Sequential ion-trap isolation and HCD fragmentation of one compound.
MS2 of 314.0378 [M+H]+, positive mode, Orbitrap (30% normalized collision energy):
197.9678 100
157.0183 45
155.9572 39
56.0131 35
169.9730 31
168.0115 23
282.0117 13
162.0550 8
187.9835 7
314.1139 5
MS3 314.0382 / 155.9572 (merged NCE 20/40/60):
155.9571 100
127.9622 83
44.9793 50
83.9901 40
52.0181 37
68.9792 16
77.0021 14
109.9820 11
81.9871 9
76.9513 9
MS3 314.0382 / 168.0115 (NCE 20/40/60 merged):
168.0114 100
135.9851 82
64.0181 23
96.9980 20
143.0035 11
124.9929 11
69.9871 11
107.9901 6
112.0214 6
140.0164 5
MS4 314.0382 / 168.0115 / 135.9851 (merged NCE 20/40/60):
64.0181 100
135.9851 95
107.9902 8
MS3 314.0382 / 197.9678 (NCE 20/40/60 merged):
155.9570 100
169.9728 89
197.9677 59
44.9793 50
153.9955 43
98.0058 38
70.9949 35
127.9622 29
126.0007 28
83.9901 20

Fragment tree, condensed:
C10H12N5O3S2+, minus C3H6N4OS gives C7H6NO2S+, minus CH4O gives C6H2NOS+
C10H12N5O3S2+, minus C3H8N4O gives C7H4NO2S2+
{"formula": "C10H11N5O3S2", "smiles": "COC(=O)c1sccc1NC(=O)CSc1nnnn1C"}
